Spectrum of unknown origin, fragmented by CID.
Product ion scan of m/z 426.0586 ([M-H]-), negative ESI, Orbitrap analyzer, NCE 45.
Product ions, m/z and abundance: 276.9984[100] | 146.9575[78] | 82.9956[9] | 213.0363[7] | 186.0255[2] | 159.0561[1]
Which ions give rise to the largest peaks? 146.9575 C4H3O2S2-; 82.9956 C4H3S-
Q: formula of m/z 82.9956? C4H3S-
The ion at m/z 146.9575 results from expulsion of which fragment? C16H13N3O2
Formula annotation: C20H17N3O4S2
Calculate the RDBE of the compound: 14
Anyone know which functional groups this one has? aniline nitrogen, sulfonamide, benzene ring, thiophene
What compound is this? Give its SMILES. CCOc1ccc(-c2nc(-c3ccc(NS(=O)(=O)c4cccs4)cc3)no2)cc1
